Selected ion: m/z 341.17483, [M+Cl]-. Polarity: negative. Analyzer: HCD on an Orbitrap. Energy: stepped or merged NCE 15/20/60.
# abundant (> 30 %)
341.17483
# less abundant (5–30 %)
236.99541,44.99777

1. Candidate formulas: C16H26N4O2 (-0.5 ppm), C11H27ClN8 (+2.3 ppm), C9H23FN10O (+4.6 ppm); 7 CHNOPSFCl formulas within 5 ppm
2. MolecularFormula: C16H26N4O2
3. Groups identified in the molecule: amide, alcohol, piperidine
4. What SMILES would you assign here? CC1CCCC(C(=O)N2CCCC(O)(Cn3ccnn3)C2)C1
